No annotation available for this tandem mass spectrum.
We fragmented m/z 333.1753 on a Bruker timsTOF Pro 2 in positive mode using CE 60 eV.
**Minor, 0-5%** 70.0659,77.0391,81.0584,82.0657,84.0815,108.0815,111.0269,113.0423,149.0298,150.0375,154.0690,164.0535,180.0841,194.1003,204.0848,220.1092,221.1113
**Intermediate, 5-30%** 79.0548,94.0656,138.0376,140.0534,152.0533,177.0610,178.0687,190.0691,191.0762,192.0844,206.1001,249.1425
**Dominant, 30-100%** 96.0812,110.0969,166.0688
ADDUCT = [M+H]+
NEUTRAL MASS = 332.1671
PRECURSOR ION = C17H25N4OS+
FRAGMENTS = 166.0688 C9H12NS+; 110.0969 C7H12N+; 96.0812 C6H10N+
FORMULA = C17H24N4OS
RDBE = 8
GROUPS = tertiary amine; piperidine; thiazole
SMILES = Cc1nnc(C(C)N2CCCC(c3nc4c(s3)CCCC4)C2)o1
